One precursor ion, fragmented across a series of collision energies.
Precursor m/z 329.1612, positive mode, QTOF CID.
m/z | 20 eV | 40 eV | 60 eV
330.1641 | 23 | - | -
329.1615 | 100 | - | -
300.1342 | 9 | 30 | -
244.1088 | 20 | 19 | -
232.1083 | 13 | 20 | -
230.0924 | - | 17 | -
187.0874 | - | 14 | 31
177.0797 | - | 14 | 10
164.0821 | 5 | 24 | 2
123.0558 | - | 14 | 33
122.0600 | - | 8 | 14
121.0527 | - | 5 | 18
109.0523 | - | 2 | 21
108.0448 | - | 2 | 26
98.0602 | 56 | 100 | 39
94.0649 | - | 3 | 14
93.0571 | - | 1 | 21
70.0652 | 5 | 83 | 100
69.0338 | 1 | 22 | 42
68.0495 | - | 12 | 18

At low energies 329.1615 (C17H21N4O3+) dominates the spectrum; 70.0652 (C4H8N+) does so at high energies.
adduct	[M+H]+
fragments	300.1342 C16H18N3O3+, 244.1088 C13H14N3O2+, 232.1083 C12H14N3O2+, 230.0924 C12H12N3O2+, 187.0874 C11H11N2O+, 164.0821 C8H10N3O+, 123.0558 C6H7N2O+, 122.0600 C7H8NO+
formula	C17H20N4O3
smiles	O=C(Nc1ccc(OCc2noc(C3CC3)n2)cc1)C1CCNC1
